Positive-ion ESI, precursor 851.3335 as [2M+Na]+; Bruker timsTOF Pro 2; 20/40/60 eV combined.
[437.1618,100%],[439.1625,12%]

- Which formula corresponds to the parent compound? C21H26N4O3S
